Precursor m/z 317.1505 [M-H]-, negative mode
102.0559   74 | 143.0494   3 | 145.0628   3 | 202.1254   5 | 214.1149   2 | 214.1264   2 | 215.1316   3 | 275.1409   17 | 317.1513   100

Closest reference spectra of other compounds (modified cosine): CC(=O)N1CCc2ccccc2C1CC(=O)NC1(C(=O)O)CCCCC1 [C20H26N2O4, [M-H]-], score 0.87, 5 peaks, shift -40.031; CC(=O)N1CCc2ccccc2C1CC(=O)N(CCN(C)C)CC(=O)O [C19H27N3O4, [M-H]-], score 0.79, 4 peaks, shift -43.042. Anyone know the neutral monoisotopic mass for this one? 318.1580. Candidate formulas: C17H22N2O4 (-0.6 ppm), C12H22F4N2O3 (+3.5 ppm), C10H22ClF3N6 (+9.8 ppm); 35 CHNOPSFCl formulas within 10 ppm. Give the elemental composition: C17H22N2O4. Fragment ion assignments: 275.1409 C15H19N2O3-, 202.1254 C13H16NO-, 143.0494 C10H7O-, 102.0559 C4H8NO2-. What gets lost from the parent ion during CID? C2H2O (ketene) to 275.1409. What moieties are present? carboxylic acid; amide; benzene ring. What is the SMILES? CCC(NC(=O)CC1c2ccccc2CCN1C(C)=O)C(=O)O. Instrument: Bruker timsTOF Pro 2. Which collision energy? stepped 20/40/60 eV. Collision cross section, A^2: 186.3.
